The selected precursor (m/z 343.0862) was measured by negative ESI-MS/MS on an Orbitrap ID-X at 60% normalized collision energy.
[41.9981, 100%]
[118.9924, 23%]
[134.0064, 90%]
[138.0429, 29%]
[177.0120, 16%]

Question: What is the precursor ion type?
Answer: [M-H]-
Question: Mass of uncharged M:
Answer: 344.0943
Question: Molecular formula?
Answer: C16H16N4O3S
Question: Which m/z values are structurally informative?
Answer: 41.9981 = cyanate
Question: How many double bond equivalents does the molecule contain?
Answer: 11
Question: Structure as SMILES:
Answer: CN1C(=O)NC2(CCN(C(=O)c3ccc4ncsc4c3)CC2)C1=O
